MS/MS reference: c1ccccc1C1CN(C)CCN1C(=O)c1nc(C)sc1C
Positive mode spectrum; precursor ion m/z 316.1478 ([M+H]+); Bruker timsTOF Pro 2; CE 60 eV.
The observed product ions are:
(69.975 7), (70.996 16), (98.007 40), (98.990 23), (106.065 4), (139.033 100), (140.017 43), (183.059 4)
CCS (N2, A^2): 177.5
